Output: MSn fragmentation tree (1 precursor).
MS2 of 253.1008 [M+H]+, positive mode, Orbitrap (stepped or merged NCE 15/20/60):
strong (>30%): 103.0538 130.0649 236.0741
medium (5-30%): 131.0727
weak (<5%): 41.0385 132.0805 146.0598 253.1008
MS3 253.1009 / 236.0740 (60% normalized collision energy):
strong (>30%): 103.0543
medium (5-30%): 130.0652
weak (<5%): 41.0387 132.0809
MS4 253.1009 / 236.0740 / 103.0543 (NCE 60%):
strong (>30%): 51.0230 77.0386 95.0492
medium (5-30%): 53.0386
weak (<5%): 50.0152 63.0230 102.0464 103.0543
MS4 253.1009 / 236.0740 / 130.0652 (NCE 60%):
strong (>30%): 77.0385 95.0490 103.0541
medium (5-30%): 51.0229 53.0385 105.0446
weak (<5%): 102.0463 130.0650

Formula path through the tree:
C12H17N2O2S+, minus H3N gives C12H14NO2S+, minus C4H7NO2S gives C8H7+
C12H17N2O2S+, minus H3N gives C12H14NO2S+, minus C3H6O2S gives C9H8N+
1. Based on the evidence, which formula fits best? C12H16N2O2S
2. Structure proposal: NC1c2ccccc2CC1NS(=O)(=O)C1CC1
